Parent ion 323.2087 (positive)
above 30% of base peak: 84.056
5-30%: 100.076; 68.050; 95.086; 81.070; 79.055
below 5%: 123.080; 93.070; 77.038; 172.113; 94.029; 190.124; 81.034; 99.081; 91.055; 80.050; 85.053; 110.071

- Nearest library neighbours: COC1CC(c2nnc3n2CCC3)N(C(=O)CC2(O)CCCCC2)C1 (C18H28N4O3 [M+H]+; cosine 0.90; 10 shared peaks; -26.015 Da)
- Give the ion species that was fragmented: [M+H]+
- Which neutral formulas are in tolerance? C16H26N4O3 (+2.9 ppm), C11H27ClN8O (+5.6 ppm), C10H27N8O2P (+6.1 ppm); 17 CHNOPSFCl formulas within 10 ppm
- Molecular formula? C16H26N4O3
- Best-matching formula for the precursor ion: C16H27N4O3+
- What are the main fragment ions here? 100.076 C5H10NO+; 84.056 C3H6N3+; 68.050 C4H6N+
- If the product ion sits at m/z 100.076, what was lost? C11H17N3O2
- Enter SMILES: C(=O)(CC1(O)CCCCC1)N1CC(OC)CC1c1nncn1C
- Instrument: Bruker timsTOF Pro 2
- Which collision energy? 60 eV
- Collision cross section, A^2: 175.1
